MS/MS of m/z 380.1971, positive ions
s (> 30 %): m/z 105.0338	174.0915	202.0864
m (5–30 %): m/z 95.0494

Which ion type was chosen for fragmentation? [M+H]+. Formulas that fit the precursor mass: C22H25N3O3 (+0.6 ppm), C14H26F5N3O3 (+1.0 ppm), C20H30NO4P (-3.7 ppm); 29 CHNOPSFCl formulas within 5 ppm. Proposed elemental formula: C22H25N3O3. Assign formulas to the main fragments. 202.0864 C12H12NO2+, 174.0915 C11H12NO+, 105.0338 C7H5O+. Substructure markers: 105.0338 = benzoyl. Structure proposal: CN(C)C(=O)Cc1ccc(NC(=O)C2CCCN2C(=O)c2ccccc2)cc1. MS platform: Orbitrap ID-X. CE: merged NCE 15/20/60.
